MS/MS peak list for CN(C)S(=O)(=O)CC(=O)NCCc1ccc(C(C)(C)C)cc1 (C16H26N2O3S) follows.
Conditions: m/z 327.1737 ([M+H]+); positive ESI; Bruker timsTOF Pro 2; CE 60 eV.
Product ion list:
77.039 26
79.055 22
91.055 37
103.055 24
105.070 99
108.012 11
115.055 14
116.063 9
117.070 36
119.086 10
130.066 6
131.086 100
145.102 5
146.110 48
148.077 6
161.133 7
Collision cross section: 181.3
